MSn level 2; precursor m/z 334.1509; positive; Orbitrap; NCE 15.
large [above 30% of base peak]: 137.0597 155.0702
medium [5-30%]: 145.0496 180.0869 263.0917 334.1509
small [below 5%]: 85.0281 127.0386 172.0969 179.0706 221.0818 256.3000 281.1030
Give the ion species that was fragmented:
[M+NH4]+
Deduce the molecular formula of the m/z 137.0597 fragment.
C8H9O2+
Which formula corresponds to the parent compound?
C14H20O8
From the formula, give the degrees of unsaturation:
5
Assign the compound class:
Carbohydrates and carbohydrate conjugates
Suggested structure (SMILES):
OCCc1ccc(OC2OC(CO)C(O)C(O)C2O)c(O)c1
Name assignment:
2-Hydroxy-4-(2-hydroxyethyl)phenyl-beta-D-glucopyranoside
Found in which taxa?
Olea europaea
